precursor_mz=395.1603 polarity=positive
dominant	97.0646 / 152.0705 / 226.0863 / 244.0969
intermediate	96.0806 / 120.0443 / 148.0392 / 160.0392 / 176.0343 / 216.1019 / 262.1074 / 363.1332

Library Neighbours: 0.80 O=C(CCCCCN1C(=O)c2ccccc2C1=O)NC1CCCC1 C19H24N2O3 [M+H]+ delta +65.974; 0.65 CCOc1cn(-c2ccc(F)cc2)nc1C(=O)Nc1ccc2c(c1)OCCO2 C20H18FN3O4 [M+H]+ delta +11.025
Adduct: [M+H]+
Formula: C22H22N2O5
Fragments: 244.0969 C14H14NO3+, 226.0863 C14H12NO2+, 152.0705 C8H10NO2+, 148.0392 C8H6NO2+, 97.0646 C6H9O+
Smiles: COC(=O)c1ccc(NC(=O)CCCCCN2C(=O)c3ccccc3C2=O)cc1
Instrument: Orbitrap ID-X
Collision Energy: NCE 20
